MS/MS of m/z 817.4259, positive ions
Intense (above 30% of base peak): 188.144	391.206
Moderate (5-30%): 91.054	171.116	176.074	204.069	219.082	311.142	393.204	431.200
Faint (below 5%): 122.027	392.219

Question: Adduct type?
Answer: [2M+H]+
Question: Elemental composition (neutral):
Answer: C21H32N2O4S
Question: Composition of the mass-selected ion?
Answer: C42H65N4O8S2+
Question: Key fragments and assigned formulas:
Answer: 188.144 C13H18N+; 176.074 C7H14NO2S+; 91.054 C7H7+
Question: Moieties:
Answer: amide; alcohol; sulfonamide; benzene ring; piperidine
Question: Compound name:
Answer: N-benzyl-1-(ethanesulfonyl)-N-[(1-hydroxycyclopentyl)methyl]piperidine-4-carboxamide
Question: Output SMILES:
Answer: C(=O)(C1CCN(S(=O)(=O)CC)CC1)N(Cc1ccccc1)CC1(O)CCCC1
Question: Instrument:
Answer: Bruker timsTOF Pro 2
Question: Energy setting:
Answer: 60 eV
Question: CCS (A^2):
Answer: 280.8
